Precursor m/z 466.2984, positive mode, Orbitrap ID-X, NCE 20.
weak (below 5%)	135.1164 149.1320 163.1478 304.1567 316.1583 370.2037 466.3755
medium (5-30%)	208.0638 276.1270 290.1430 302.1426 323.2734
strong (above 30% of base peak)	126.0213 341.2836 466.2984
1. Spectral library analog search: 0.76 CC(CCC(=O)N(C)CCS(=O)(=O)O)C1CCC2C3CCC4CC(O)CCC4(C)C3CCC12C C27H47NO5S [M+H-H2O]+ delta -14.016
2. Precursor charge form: [M+H-H2O]+
3. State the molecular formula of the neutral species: C26H45NO5S
4. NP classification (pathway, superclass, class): Terpenoids; Steroids; Cholane steroids
5. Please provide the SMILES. CC(CCC(=O)NCCS(=O)(=O)O)C1CCC2C3CCC4CC(O)CCC4(C)C3CCC12C
6. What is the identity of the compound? Taurolithocholic acid
7. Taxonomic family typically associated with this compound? Hominidae
